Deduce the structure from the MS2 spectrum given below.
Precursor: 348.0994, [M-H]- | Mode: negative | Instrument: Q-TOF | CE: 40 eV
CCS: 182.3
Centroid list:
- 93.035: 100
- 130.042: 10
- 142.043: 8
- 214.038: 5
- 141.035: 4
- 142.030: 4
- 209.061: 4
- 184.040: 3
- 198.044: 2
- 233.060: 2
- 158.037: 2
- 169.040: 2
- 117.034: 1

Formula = C19H15N3O4
Groups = amide; benzene ring; furan
Name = N-(4-methyl-1,2,5-oxadiazol-3-yl)-3-(phenoxymethyl)-1-benzofuran-2-carboxamide
Smiles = Cc1nonc1NC(=O)c1oc2ccccc2c1COc1ccccc1
